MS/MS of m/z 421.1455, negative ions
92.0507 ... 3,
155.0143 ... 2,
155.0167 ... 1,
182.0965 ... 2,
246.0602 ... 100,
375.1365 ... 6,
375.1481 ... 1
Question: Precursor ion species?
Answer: [M+HCOO]-
Question: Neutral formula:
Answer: C19H24N2O4S
Question: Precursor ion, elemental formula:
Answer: C20H25N2O6S-
Question: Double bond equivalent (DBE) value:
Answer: 9
Question: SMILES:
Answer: Cc1ccc(S(=O)(=O)N(CCC(=O)NCCCO)c2ccccc2)cc1
Question: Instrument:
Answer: Bruker timsTOF Pro 2
Question: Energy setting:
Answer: stepped 20/40/60 eV
Question: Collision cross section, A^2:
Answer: 192.5
